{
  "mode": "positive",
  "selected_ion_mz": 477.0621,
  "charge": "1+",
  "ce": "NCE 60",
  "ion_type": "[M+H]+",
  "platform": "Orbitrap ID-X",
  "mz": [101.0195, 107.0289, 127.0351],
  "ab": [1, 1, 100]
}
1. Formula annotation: C22H19BrF2N2O3
2. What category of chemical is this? Benzene and substituted derivatives / Benzoic acids and derivatives
3. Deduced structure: CNC(=O)c1ccc(C)c(-n2c(C)cc(OCc3ccc(F)cc3F)c(Br)c2=O)c1
